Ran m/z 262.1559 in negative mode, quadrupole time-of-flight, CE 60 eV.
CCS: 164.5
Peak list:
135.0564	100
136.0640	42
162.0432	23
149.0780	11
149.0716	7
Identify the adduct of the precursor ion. [M-H]-. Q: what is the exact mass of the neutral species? 263.1634. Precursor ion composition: C14H20N3O2-. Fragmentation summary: 162.0432 C8H6N2O2-, 149.0716 C8H9N2O-, 136.0640 C7H8N2O-, 135.0564 C7H7N2O-. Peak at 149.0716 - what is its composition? C8H9N2O-. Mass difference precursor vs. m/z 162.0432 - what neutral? C6H14N. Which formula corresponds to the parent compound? C14H21N3O2. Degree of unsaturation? 6. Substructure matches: amide, pyrimidine. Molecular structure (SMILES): Cc1nc(C)c(CCC(=O)NC(C)C2CC2)c(=O)[nH]1.
